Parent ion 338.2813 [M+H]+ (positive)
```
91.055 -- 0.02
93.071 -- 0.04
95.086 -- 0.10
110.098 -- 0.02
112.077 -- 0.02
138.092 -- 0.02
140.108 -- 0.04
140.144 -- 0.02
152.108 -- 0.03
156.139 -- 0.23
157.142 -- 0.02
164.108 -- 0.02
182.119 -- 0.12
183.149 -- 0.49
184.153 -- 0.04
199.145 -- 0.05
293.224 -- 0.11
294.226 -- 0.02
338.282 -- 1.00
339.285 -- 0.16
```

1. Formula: C19H35N3O2
2. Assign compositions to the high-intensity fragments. 183.149 C10H19N2O+, 182.119 C10H16NO2+, 156.139 C9H18NO+
3. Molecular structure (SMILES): CN(C)CC1CCC(NC(=O)N2CCC3(CCOCC3)CC2)CC1
4. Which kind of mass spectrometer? Bruker timsTOF Pro 2
5. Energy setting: 20/40/60 eV combined
6. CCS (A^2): 202.1
